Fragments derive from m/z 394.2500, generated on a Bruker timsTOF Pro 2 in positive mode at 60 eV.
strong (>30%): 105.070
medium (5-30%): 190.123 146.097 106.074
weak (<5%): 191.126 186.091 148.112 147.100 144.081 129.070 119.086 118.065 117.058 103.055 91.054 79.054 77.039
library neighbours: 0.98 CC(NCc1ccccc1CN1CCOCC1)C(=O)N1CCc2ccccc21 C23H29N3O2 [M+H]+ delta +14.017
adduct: [M+H]+
candidate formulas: C23H36ClNO2 (-1.9 ppm), C24H31N3O2 (+2.8 ppm), C19H32ClN7 (+5.0 ppm), C17H36FN5S2 (+7.9 ppm), C16H30F3N7O (-9.3 ppm); 37 CHNOPSFCl formulas within 10 ppm
formula: C24H31N3O2
fragments: 190.123 C12H16NO+; 146.097 C10H12N+; 105.070 C8H9+; 79.054 C6H7+; 77.039 C6H5+
groups: amide; secondary amine; tertiary amine; benzene ring; morpholine
smiles: CC(NCc1ccccc1CN1CCOCC1)C(=O)N1CCCc2ccccc21
name: 2-[({2-[(morpholin-4-yl)methyl]phenyl}methyl)amino]-1-(1,2,3,4-tetrahydroquinolin-1-yl)propan-1-one
